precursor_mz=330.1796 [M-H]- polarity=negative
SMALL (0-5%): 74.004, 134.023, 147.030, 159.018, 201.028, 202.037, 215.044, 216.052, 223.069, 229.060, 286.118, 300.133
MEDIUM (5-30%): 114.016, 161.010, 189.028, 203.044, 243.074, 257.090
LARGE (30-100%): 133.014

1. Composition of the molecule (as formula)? C16H24F3N3O
2. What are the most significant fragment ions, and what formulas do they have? 189.028 C7H4F3N2O-, 161.010 C6H2F3NO-, 133.014 C5H2F3N-
3. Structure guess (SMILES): c1[nH]c(C(F)(F)F)cc1C(=O)N1CCC(CN(C)C(C)C)CC1
4. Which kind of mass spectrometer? Bruker timsTOF Pro 2
5. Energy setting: 60 eV
6. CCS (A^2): 187.3
